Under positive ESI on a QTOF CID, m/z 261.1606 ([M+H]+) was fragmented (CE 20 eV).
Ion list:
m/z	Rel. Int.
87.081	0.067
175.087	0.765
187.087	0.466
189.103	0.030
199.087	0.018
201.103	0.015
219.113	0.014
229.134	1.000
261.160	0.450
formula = C15H20N2O2
smiles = CCC(COC)Nc1cccc(-c2nc(C)co2)c1
name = N-(1-methoxybutan-2-yl)-3-(4-methyl-1,3-oxazol-2-yl)aniline
